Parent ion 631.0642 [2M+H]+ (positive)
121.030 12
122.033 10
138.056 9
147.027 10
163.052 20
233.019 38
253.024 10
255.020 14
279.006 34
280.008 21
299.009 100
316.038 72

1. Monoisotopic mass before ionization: 315.0289
2. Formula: C12H8F3N3O2S
3. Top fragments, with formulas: 299.009 C12H6F3N2O2S+
4. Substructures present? amide, benzene ring, thiazole, trifluoromethyl
5. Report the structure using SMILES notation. C(N)(=O)c1ccc(NC(=O)c2scnc2C(F)(F)F)cc1
6. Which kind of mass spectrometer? Bruker timsTOF Pro 2
7. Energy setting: 60 eV
8. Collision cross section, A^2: 234.8
